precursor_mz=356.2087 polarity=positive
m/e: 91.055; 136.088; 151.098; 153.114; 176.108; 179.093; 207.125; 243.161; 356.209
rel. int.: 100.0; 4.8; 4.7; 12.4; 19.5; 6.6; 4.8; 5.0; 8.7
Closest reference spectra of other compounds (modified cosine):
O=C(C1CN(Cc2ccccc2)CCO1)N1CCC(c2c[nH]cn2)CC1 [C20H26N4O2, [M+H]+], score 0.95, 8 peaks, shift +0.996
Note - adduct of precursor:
[M+H]+
Neutral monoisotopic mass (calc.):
355.2008
Candidate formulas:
C19H25N5O2 (+1.7 ppm), C18H29NO6 (+5.5 ppm), C15H31ClFN3O3 (-6.7 ppm); 34 CHNOPSFCl formulas within 10 ppm
Give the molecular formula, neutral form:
C19H25N5O2
Which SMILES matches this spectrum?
O=C(C1CN(Cc2ccccc2)CCO1)N1CCC(c2nnc[nH]2)CC1
Instrument:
Bruker timsTOF Pro 2
CE:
40 eV
CCS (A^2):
188.6
